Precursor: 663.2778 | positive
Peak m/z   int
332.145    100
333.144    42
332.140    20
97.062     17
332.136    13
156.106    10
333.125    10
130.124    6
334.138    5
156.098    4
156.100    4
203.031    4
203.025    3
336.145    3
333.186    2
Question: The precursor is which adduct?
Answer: [2M+H]+
Question: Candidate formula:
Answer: C17H21N3O2S
Question: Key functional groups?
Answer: urea; benzene ring
Question: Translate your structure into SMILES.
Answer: CN(CC1CCCOC1)C(=O)Nc1csnc1-c1ccccc1
Question: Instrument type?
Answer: Bruker timsTOF Pro 2
Question: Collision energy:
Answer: 40 eV
